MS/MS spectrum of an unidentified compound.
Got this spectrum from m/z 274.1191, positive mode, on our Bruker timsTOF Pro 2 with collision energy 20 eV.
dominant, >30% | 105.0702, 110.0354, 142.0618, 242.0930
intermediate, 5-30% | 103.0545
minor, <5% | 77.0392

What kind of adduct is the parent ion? [M+H]+. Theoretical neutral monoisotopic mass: 273.1113. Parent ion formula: C14H16N3O3+. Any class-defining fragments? 77.0392 = phenyl. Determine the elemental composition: C14H15N3O3. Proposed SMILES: c1(NC(=O)C(C)c2ccccc2)cn[nH]c1C(=O)OC.
